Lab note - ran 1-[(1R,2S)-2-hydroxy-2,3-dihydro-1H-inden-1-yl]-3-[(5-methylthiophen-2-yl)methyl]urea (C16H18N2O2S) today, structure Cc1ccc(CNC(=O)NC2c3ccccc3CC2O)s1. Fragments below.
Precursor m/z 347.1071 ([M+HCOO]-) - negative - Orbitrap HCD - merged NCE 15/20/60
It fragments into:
44.9978   100
130.0657   11 = C9H8N-
152.0170   4 = C7H6NOS-
283.0905   12 = C16H15N2OS-
301.1005   23 = C16H17N2O2S-
347.1073   2
